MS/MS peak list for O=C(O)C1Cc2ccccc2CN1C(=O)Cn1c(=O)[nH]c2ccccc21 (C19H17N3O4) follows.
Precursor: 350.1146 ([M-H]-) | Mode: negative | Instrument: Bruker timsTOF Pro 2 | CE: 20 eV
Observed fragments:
m=133.0410 h=8
m=145.0411 h=16
m=173.0358 h=85
m=176.0718 h=100
m=288.1152 h=14
m=306.1251 h=30
m=350.1151 h=32
Ion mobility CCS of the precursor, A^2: 183.8
